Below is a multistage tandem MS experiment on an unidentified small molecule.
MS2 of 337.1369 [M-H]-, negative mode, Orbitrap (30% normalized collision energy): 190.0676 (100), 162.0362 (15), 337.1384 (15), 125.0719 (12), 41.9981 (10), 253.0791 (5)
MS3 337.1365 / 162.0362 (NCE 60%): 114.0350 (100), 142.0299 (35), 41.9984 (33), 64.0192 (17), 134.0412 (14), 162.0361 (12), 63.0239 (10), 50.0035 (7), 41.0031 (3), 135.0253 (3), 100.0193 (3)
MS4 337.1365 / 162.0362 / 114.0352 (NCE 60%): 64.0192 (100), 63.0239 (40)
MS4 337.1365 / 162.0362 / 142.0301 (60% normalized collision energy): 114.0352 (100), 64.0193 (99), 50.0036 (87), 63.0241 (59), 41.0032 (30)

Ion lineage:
C17H19F2N2O3-, minus C8H14FNO2 gives C9H5FNO-, minus FH gives C9H4NO-
formula	C17H20F2N2O3
smiles	NC(=O)C1(O)CCN(C(=O)C2(c3ccc(F)cc3F)CCC2)CC1
